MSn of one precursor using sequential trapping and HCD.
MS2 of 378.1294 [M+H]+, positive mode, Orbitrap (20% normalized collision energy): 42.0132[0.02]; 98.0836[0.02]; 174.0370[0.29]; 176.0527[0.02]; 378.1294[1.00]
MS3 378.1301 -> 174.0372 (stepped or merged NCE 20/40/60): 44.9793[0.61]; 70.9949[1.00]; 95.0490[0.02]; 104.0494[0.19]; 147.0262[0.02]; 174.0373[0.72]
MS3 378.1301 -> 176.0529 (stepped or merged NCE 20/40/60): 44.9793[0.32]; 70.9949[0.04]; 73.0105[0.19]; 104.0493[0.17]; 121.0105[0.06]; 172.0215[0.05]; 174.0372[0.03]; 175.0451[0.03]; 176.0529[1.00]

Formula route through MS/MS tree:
C18H24N3O2S2+ -(C8H16N2O2S)-> C10H8NS+
C18H24N3O2S2+ -(C8H14N2O2S)-> C10H10NS+
Formula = C18H23N3O2S2
Smiles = O=S(=O)(C1CC1)N1CCCN(Cc2csc(-c3ccccc3)n2)CC1
